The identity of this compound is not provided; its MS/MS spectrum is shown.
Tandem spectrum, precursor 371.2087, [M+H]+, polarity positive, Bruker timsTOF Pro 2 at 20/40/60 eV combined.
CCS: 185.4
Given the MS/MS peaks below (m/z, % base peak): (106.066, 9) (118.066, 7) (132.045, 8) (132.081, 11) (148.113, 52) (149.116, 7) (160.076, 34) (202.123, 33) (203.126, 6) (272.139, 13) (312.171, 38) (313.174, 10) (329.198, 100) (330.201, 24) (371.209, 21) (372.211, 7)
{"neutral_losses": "C2H2O (ketene) to 329.198", "formula": "C20H26N4O3", "smiles": "CC(=O)NC(C)(C)c1noc(C2CC(=O)N(c3cccc(C(C)C)c3)C2)n1", "name": "N-[2-(5-{5-oxo-1-[3-(propan-2-yl)phenyl]pyrrolidin-3-yl}-1,2,4-oxadiazol-3-yl)propan-2-yl]acetamide"}
